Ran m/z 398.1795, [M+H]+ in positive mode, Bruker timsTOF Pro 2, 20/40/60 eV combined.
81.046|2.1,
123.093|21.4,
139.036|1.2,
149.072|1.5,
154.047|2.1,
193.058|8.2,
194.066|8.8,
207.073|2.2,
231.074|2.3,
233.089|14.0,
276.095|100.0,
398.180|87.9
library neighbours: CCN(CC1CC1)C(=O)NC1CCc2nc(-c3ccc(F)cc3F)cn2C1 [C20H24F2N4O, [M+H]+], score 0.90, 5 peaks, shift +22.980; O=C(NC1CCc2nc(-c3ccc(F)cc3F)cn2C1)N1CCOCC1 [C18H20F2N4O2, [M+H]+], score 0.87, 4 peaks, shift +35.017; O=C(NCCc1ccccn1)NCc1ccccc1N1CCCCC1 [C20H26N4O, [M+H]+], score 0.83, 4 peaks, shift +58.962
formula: C21H21F2N5O
smiles: O=C(NC1CCc2nc(-c3ccc(F)cc3F)cn2C1)c1ncc2n1CCCC2
